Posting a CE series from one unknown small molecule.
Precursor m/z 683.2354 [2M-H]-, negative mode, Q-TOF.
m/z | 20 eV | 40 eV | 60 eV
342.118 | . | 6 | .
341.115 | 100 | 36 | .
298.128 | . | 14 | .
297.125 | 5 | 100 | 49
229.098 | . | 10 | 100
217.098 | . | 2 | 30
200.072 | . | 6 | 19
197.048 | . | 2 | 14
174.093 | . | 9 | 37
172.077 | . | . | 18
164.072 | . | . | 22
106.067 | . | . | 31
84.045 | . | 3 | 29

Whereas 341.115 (C18H17N2O5-) is the most intense fragment under gentle conditions, 229.098 (C13H13N2O2-) prevails under harsh ones.
1. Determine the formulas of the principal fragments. 341.115 C18H17N2O5-; 297.125 C17H17N2O3-; 229.098 C13H13N2O2-; 217.098 C12H13N2O2-; 200.072 C12H10NO2-; 174.093 C11H12NO-; 172.077 C11H10NO-; 164.072 C9H10NO2-
2. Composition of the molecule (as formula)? C18H18N2O5
3. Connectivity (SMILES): CN(C(=O)C1CC1)c1ccccc1C(=O)NCc1ccc(C(=O)O)o1
